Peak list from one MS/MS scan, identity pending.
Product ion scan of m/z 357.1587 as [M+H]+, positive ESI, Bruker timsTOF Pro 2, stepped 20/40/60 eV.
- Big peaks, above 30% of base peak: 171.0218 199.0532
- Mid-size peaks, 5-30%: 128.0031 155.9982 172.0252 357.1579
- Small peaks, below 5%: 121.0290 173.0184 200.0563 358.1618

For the [M+H]+ case the neutral comes to 357.1587 - 1.0073 = 356.1514 Da.
Elemental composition C17H25ClN2O4 (+3.2 ppm, RDBE 6), picked from 66 formulas within 10 ppm.
The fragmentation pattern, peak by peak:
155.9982 C7H5ClO2+, loss of C10H21N2O2
128.0031 C6H5ClO+, loss of C11H21N2O3
121.0290 C7H5O2+, loss of C10H21ClN2O2
Match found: C17H25ClN2O4 / C(C(N)=O)C1(O)CCCN(Cc2cc(Cl)c(OCC)c(OC)c2)C1
